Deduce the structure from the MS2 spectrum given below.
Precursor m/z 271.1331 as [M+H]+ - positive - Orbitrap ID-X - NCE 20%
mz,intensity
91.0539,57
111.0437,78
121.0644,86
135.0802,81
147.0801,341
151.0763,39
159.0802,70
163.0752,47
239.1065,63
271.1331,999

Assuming [M+H]+, subtracting the adduct gives 271.1331 - 1.0073 = 270.1258 Da for the neutral.
The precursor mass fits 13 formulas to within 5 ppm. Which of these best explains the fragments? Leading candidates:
C17H18O3 +0.8 ppm, 95%
C14H19FO4 -3.4 ppm, 85%
C11H19N4O2P +4.7 ppm, 88%
The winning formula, C17H18O3, shows a +0.8 ppm deviation and RDBE 9.
Peak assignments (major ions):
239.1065 C16H15O2+, loss of methanol (CH4O)
163.0752 C10H11O2+, loss of C7H8O
147.0801 C10H11O+, loss of C7H8O2
135.0802 C9H11O+, loss of C8H8O2
121.0644 C8H9O+, loss of C9H10O2
91.0539 C7H7+, loss of C10H12O3; benzyl/tropylium
Cleaved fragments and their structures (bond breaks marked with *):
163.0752 *C=Cc1cc(OC)cc(OC)c1
135.0802 *C=Cc1ccc(OC)cc1
121.0644 *C=Cc1ccc(O*)cc1
Natural-product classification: Shikimates and Phenylpropanoids; Stilbenoids; Monomeric stilbenes
Which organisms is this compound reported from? Virola elongata, Streptomyces avermitilis
Pretty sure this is c1(C=Cc2cc(OC)cc(OC)c2)ccc(OC)cc1 - formula checks out as C17H18O3.
